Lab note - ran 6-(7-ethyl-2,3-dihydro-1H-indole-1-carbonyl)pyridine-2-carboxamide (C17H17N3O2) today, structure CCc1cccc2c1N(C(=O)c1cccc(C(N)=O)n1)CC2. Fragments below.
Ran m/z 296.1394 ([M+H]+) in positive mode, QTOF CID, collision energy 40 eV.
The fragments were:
strong (>30%): 121.0401 [C6H5N2O+] 104.0138 [C6H2NO+]
medium (5-30%): 78.0346 [C5H4N+] 147.1047 [C10H13N+] 132.0813 [C9H10N+] 223.1236 [C15H15N2+] 122.0242 146.0970 [C10H12N+] 194.0847 [C13H10N2+] 118.0655 [C8H8N+] 199.0873
weak (<5%): 117.0577 [C8H7N+] 94.0296 251.1182 [C16H15N2O+] 174.0920 [C11H12NO+] 149.0351 [C7H5N2O2+]
